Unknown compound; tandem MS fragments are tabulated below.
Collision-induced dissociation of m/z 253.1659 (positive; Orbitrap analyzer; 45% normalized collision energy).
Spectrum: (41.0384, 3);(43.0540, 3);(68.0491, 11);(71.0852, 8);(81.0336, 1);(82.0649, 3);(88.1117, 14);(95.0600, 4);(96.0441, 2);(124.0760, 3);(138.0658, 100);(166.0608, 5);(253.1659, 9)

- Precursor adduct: [M+H]+
- MolecularFormula: C12H20N4O2
- SMILES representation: O=c1[nH]nc2n1CCC(C(=O)NCCC(C)C)C2
